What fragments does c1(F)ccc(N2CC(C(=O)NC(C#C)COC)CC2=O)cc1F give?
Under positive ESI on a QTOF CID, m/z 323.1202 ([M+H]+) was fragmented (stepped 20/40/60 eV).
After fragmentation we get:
strong: 142.0469 / 150.0554
medium: 113.0201 / 114.0281 / 115.0357 / 122.0604 / 140.0313 / 182.0820 / 196.0574 / 291.0937 / 323.1202
weak: 95.0295
